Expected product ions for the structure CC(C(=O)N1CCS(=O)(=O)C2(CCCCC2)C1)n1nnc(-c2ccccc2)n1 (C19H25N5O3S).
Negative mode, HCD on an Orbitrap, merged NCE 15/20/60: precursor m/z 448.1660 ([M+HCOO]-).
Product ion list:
44.9977 100
111.0559 4
117.0453 6
145.0514 14
179.1185 7
242.1041 34
310.1669 29
402.1609 30
